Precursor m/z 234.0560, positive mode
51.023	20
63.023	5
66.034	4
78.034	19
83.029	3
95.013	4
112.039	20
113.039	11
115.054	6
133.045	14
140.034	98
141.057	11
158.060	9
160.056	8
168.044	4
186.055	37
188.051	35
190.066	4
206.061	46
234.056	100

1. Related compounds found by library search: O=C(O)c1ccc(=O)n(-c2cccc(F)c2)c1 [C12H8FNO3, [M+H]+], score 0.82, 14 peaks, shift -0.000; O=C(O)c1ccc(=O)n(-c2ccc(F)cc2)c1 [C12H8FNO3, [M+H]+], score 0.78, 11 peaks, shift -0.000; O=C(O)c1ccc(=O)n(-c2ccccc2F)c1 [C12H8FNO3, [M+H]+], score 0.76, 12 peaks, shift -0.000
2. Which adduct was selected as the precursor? [M+H]+
3. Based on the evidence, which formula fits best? C12H8FNO3
4. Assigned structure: O=C(O)c1ccc(Oc2ccccc2F)nc1
5. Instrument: Orbitrap ID-X, MSn scans merged into one pseudo-MS2
6. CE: stepped or merged NCE 20/40/45/60
